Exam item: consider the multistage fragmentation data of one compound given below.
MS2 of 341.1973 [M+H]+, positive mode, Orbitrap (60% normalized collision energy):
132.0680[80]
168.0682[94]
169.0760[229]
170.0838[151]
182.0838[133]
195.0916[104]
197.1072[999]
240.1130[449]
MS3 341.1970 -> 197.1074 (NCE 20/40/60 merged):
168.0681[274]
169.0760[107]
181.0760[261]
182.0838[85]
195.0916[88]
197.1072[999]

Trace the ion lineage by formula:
C19H25N4O2+ -(C6H12N2O2)-> C13H13N2+
Question: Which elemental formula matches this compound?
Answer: C19H24N4O2
Question: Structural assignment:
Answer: O=C(NCC1CCCO1)N1CCC(c2ccc3cccnc3n2)CC1
Question: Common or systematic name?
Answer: 4-(1,8-naphthyridin-2-yl)-N-[(oxolan-2-yl)methyl]piperidine-1-carboxamide
